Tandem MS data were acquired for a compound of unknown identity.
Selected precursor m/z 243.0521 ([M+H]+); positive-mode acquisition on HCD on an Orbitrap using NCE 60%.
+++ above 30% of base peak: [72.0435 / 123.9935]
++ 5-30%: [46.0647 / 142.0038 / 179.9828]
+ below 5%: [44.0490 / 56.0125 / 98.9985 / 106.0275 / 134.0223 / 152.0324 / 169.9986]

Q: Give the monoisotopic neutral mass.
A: 242.0458
Q: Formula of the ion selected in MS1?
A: C10H12ClN2O3+
Q: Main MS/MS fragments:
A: 123.9935 C6H3ClN+, 72.0435 C3H6NO+, 46.0647 C2H8N+
Q: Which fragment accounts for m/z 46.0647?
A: C2H8N+
Q: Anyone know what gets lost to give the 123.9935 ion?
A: C4H9NO3
Q: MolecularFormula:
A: C10H11ClN2O3
Q: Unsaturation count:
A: 6
Q: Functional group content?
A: carboxylic acid; urea; benzene ring; aryl chloride
Q: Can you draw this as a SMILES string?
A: CN(C)C(=O)Nc1ccc(Cl)c(C(=O)O)c1
